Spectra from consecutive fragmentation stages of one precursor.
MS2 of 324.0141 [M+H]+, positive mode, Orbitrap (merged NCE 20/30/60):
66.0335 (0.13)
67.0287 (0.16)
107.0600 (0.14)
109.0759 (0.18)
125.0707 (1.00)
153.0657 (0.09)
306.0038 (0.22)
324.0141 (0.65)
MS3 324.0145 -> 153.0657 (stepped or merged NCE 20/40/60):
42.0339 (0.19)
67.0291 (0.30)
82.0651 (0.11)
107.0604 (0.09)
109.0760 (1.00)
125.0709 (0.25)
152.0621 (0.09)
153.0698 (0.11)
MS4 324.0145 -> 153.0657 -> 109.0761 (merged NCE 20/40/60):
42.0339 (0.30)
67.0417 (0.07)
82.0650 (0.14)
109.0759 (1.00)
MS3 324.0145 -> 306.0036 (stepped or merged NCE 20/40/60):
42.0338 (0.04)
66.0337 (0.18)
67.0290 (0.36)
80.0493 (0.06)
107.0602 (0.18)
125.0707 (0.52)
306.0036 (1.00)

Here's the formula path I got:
C13H12BrFN3O+ -(H2O)-> C13H10BrFN3+
What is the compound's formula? C13H11BrFN3O. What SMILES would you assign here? Cc1cc(C)nc(C(=O)Nc2ccc(Br)cc2F)n1. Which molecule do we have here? N-(4-Bromo-2-fluorophenyl)-4,6-dimethylpyrimidine-2-carboxamide.
